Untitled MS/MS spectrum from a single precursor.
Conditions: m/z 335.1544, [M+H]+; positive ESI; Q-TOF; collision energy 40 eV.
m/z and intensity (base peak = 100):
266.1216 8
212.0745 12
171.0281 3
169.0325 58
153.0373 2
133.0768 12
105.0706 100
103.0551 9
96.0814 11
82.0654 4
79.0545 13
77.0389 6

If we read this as [M+H]+, the neutral should be 335.1544 - 1.0073 = 334.1471 Da.
Searched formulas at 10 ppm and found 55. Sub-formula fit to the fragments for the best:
C13H23FN4O3S -1.1 ppm, 100%
C14H16F2N8 +1.6 ppm, 100%
C16H22N4O2S +2.3 ppm, 100%
C9H19FN10OS +6.9 ppm, 100%
No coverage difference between C16H22N4O2S and C14H16F2N8 was observed; formula = C16H22N4O2S (+2.3 ppm, RDBE 8).
Breaking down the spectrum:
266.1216 C14H20NO2S+, loss of C2H3N3
212.0745 C10H14NO2S+, loss of C6H9N3
169.0325 C8H9O2S+, loss of C8H14N4
133.0768 C8H9N2+, loss of C8H14N2O2S
105.0706 C8H9+, loss of C8H14N4O2S
103.0551 C8H7+, loss of C8H16N4O2S
96.0814 C6H10N+, loss of C10H13N3O2S
79.0545 C6H7+, loss of C10H16N4O2S
77.0389 C6H5+, loss of C10H18N4O2S; phenyl
Putative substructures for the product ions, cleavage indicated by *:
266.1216 *CC1CCCN(S(=O)(=O)c2ccc(CC)cc2)C1
169.0325 *S(=O)(=O)c1ccc(CC)cc1
105.0706 *c1ccc(CC)cc1
103.0551 *c1ccc(CC)cc1
Final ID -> CCc1ccc(S(=O)(=O)N2CCCC(Cn3cncn3)C2)cc1 | C16H22N4O2S
Note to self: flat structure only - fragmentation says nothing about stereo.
